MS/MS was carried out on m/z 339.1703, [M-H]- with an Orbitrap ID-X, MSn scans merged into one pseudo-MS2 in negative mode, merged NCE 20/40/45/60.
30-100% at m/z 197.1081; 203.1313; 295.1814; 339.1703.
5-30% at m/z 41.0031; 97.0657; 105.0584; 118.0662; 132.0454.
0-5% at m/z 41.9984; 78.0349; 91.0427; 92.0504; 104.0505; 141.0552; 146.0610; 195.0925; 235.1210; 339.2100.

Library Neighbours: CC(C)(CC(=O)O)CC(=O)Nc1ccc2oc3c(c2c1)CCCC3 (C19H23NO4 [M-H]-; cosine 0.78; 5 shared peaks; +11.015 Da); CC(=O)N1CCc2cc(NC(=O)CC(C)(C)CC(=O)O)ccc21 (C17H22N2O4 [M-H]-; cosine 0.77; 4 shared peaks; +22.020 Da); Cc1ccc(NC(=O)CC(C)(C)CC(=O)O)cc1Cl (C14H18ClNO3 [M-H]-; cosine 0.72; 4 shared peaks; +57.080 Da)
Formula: C20H24N2O3
Smiles: CC(C)(CC(=O)O)CC(=O)Nc1cccc(CCc2ccncc2)c1
Name: 3,3-dimethyl-5-oxo-5-{3-[2-(4-pyridinyl)ethyl]anilino}pentanoic acid
